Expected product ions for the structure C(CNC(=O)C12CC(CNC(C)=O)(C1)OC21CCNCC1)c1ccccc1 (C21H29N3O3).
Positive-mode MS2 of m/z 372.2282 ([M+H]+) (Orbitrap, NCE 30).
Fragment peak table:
intermediate [5-30%]:
146.0965 [C10H12N+],148.1121 [C10H14N+],191.1180 [C11H15N2O+],204.1020 [C12H14NO2+],205.1337 [C12H17N2O+],233.1286 [C13H17N2O2+],325.1910 [C20H25N2O2+]
dominant [30-100%]:
119.0856,162.0914 [C10H12NO+],174.0914 [C11H12NO+],178.1228 [C11H16NO+],266.1542 [C18H20NO+]
